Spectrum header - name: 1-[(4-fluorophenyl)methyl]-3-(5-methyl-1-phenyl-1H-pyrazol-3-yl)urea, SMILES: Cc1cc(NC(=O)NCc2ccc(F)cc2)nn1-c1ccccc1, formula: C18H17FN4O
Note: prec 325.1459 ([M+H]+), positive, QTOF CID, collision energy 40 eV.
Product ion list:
**LARGE (> 30 %)** 109.0451 [C7H6F+]
**MEDIUM (5–30 %)** 174.1035, 200.0826 [C11H10N3O+]
**SMALL (≤ 5 %)** 83.0290, 130.0654, 131.0617, 132.0811, 133.0758 [C8H9N2+], 157.0769, 186.1033, 212.0818 [C12H10N3O+], 308.1201 [C18H15FN3O+]
